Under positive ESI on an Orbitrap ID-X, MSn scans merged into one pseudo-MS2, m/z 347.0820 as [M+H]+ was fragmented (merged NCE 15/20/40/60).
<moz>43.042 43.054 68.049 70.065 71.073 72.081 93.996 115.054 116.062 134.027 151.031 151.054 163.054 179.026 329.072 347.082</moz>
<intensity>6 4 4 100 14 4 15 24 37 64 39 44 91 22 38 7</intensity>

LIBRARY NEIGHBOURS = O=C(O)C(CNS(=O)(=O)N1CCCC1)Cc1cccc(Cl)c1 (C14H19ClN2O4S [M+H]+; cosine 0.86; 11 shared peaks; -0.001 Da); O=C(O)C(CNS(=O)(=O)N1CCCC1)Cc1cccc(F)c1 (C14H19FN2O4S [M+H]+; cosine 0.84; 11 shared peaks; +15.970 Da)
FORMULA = C14H19ClN2O4S
FRAGMENTS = 163.054 C5H11N2O2S+; 134.027 C4H8NO2S+; 70.065 C4H8N+
DIAGNOSTIC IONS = 70.065 = pyrrolinium (proline/pyrrolidine immonium)
SMILES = O=C(O)C(CNS(=O)(=O)N1CCCC1)Cc1ccc(Cl)cc1
